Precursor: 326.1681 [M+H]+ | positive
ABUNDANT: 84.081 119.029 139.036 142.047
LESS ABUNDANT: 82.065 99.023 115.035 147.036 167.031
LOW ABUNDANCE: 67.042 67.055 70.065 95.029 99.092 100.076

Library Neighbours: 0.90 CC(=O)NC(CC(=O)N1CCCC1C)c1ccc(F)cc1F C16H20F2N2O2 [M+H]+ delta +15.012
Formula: C16H21F2N3O2
Precursor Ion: C16H22F2N3O2+
Groups: amide; primary amine; benzene ring; piperidine; aryl fluoride
Smiles: CC(=O)NC(CC(=O)N1CCCC(N)C1)c1ccc(F)cc1F
Instrument: Bruker timsTOF Pro 2
Collision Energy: 60 eV
Ccs: 174.5
